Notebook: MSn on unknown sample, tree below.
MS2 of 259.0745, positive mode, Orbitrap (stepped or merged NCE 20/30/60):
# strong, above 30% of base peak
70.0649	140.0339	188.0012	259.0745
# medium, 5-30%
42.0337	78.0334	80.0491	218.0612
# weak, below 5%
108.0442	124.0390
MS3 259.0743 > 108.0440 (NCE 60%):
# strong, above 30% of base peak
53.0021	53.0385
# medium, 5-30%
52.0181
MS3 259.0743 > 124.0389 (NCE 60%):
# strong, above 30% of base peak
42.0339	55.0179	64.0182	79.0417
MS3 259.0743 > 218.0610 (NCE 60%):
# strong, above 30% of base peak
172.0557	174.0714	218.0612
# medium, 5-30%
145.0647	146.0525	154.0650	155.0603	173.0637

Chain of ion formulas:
C10H15N2O4S+ -(C4H9NO3S)-> C6H6NO+
C10H15N2O4S+ -(C4H9NO2S)-> C6H6NO2+
C10H15N2O4S+ -(CHN2)-> C9H14O4S+
ADDUCT: [M+H]+
FORMULA: C10H14N2O4S
SMILES: C1CCCN1S(=O)(=O)c1cc(C(=O)O)n(C)c1
